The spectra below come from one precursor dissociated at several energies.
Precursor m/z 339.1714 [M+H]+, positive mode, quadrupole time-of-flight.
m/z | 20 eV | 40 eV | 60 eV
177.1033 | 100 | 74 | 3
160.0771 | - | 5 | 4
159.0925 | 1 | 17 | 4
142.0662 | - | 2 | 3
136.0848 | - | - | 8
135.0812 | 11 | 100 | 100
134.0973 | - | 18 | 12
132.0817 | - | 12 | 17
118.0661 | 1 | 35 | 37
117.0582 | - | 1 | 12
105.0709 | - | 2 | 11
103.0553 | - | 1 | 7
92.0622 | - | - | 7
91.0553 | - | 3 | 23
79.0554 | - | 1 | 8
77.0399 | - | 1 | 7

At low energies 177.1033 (C10H13N2O+) dominates the spectrum; 135.0812 (C9H11O+) does so at high energies.
1. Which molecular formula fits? C20H22N2O3
2. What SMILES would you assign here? COc1ccc(CC(=O)N2CC(C)NC(=O)c3ccccc32)c(C)c1
3. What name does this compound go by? 1-[2-(4-methoxy-2-methylphenyl)acetyl]-3-methyl-2,3,4,5-tetrahydro-1H-1,4-benzodiazepin-5-one
